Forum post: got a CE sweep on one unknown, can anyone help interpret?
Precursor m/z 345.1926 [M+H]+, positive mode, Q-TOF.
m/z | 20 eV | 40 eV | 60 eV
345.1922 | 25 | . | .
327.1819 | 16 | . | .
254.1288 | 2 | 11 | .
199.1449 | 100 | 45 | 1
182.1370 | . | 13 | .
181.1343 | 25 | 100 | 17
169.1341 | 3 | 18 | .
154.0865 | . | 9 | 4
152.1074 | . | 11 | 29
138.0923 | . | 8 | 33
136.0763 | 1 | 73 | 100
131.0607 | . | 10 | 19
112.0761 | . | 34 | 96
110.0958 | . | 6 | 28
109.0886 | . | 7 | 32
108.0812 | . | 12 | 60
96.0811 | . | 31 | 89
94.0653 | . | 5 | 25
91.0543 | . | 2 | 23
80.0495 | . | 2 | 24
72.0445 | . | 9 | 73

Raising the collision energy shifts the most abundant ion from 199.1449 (C10H19N2O2+) to 136.0763 (C8H10NO+).
1. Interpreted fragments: 327.1819 C18H23N4O2+, 254.1288 C15H16N3O+, 199.1449 C10H19N2O2+, 181.1343 C10H17N2O+, 169.1341 C9H17N2O+, 152.1074 C9H14NO+, 138.0923 C8H12NO+, 136.0763 C8H10NO+
2. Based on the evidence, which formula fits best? C18H24N4O3
3. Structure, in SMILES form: CN(C)C(=O)CC1(O)CCCN(Cc2nc(-c3ccccc3)no2)C1
4. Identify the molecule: 2-{3-hydroxy-1-[(3-phenyl-1,2,4-oxadiazol-5-yl)methyl]piperidin-3-yl}-N,N-dimethylacetamide
